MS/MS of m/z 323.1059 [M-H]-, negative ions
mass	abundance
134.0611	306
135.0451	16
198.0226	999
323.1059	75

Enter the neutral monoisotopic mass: 324.1144. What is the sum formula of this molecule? C15H20N2O4S. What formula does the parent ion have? C15H19N2O4S-. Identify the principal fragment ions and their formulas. 198.0226 C8H8NO3S-. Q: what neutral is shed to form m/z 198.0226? C7H11NO. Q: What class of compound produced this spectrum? Carbonyl compounds. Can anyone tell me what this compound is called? acetohexamide. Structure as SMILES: CC(=O)c1ccc(S(=O)(=O)NC(=O)NC2CCCCC2)cc1. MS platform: Orbitrap ID-X. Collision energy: NCE 30.
